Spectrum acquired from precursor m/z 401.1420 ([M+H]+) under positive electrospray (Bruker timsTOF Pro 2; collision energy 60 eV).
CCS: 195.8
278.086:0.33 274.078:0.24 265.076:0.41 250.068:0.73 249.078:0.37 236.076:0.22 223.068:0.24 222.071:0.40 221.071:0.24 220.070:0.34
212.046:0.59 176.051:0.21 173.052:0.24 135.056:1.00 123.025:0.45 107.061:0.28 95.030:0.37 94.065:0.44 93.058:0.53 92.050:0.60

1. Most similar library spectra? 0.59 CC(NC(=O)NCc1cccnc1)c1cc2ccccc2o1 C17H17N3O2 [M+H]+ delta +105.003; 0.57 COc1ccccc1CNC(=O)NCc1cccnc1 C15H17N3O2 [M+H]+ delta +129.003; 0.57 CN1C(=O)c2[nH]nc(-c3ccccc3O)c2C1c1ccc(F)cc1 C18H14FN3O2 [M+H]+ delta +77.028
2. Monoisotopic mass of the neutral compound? 400.1336
3. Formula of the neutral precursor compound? C23H17FN4O2
4. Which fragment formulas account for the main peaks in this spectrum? 250.068 C16H9FNO+; 212.046 C11H6N3O2+; 135.056 C7H7N2O+; 94.065 C6H8N+; 92.050 C6H6N+
5. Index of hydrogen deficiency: 17
6. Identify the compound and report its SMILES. O=C1c2[nH]nc(-c3ccccc3O)c2C(c2ccc(F)cc2)N1Cc1cccnc1
